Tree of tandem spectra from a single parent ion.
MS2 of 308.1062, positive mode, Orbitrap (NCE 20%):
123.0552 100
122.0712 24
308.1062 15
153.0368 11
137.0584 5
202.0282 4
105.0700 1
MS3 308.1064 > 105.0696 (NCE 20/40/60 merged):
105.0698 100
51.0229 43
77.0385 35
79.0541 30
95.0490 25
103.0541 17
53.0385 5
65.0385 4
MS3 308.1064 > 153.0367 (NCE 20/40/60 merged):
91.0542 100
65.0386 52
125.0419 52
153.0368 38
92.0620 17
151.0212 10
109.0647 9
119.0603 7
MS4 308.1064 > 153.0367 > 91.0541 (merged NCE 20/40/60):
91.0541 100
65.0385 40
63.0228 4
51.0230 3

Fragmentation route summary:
C14H18N3O3S+ -(C6H9N3O3S)-> C8H9+
C14H18N3O3S+ -(C6H9N3O2)-> C8H9OS+ -(CH2OS)-> C7H7+
{"adduct": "[M+H]+", "formula": "C14H17N3O3S", "smiles": "Cc1ccc(C)c(S(=O)(=O)NCCn2ncccc2=O)c1"}
